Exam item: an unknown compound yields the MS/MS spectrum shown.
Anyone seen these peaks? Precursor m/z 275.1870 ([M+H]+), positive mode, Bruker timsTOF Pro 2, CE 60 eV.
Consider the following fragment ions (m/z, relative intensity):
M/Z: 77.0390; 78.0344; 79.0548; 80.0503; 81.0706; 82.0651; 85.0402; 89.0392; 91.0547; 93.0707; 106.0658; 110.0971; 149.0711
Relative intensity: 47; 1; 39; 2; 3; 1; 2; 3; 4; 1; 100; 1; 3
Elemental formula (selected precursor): C15H23N4O+
Which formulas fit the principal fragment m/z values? 106.0658 C7H8N+; 79.0548 C6H7+; 77.0390 C6H5+
Neutral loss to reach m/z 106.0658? C8H15N3O
Which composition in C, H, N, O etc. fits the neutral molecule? C15H22N4O
Note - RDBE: 7
Which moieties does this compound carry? primary amine; urea; pyridine; pyrrolidine
Give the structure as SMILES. c1(C)cccc(CNC(=O)N2CC(N)C3(CCC3)C2)n1
